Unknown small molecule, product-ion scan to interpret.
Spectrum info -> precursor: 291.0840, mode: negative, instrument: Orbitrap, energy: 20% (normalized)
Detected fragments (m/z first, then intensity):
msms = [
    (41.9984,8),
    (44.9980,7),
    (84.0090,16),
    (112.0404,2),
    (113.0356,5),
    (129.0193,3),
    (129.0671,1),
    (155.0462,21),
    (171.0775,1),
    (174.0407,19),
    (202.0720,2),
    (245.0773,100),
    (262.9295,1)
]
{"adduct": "[M+HCOO]-", "neutral_mass": "246.0852", "precursor_ion": "C10H15N2O8-", "fragments": "245.0773 C9H13N2O6-; 174.0407 C6H8NO5-; 155.0462 C6H7N2O3-; 84.0090 C3H2NO2-; 41.9984 CNO-", "neutral_losses": "CH2O2 (formic acid from the adduct) to 245.0773", "diagnostic_ions": "41.9984 = cyanate", "formula": "C9H14N2O6", "rdbe": "4", "class": "Organooxygen compounds / Carbohydrates and carbohydrate conjugates", "groups": "imide, alcohol, urea", "smiles": "O=C1CCN(C2OC(CO)C(O)C2O)C(=O)N1", "name": "5,6-Dihydrouridine"}
